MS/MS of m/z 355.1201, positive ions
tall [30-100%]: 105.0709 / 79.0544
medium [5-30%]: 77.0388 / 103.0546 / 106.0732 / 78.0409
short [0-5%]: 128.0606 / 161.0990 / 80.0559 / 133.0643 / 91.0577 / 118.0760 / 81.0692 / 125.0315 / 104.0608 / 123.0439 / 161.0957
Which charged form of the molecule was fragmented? [M+Na]+. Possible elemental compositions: C16H20N4O2S (+0.5 ppm), C14H25N2O3PS (-4.4 ppm), C13H24N4O2S2 (-9.6 ppm); 63 CHNOPSFCl formulas within 10 ppm. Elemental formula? C16H20N4O2S. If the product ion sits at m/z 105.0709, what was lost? C8H11N4NaO2S. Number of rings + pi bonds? 9. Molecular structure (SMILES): Cc1cccc(CS(=O)(=O)Nc2nn(C(C)(C)C)cc2C#N)c1. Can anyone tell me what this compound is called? N-(1-tert-butyl-4-cyano-1H-pyrazol-3-yl)-1-(3-methylphenyl)methanesulfonamide. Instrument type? Bruker timsTOF Pro 2. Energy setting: 60 eV. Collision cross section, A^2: 187.4.
